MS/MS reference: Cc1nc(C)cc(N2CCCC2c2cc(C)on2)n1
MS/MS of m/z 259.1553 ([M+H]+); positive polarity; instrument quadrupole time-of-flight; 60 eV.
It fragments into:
80.0501/0.17,81.0575/0.05,83.0618/0.02
93.0453/0.06,93.0574/0.05,94.0660/0.05
107.0612/0.34,108.0689/0.39,121.0770/0.05
122.0846/0.17,134.0716/0.04,135.0921/0.03
136.0873/0.13,148.0878/1.00,162.1030/0.02
176.1191/0.14,203.1293/0.03
